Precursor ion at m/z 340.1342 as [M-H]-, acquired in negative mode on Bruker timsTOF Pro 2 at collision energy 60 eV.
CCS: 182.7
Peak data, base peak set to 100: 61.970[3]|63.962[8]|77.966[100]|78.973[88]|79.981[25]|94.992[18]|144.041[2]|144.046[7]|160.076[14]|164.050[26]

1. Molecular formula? C15H23N3O4S
2. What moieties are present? amide, methoxy, sulfonamide, benzene ring, piperazine
3. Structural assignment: COc1ccccc1C(C)CC(=O)N1CCN(S(N)(=O)=O)CC1
4. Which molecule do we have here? 4-[3-(2-methoxyphenyl)butanoyl]piperazine-1-sulfonamide
